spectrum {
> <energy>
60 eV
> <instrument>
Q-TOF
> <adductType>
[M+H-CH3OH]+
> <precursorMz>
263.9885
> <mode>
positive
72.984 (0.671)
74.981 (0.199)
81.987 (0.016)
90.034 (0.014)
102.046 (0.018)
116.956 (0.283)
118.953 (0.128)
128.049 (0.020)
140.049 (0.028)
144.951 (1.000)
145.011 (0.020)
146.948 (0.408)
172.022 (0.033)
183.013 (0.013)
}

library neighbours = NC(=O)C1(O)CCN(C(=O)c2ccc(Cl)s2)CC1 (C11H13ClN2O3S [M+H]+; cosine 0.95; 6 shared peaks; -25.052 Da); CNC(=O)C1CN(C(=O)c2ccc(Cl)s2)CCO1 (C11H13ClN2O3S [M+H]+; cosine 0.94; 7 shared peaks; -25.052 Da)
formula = C13H10ClNO3S
fragments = 172.022 C10H6NS+, 144.951 C5H2ClOS+, 116.956 C4H2ClS+
smiles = COC(=O)c1cccc(NC(=O)c2ccc(Cl)s2)c1
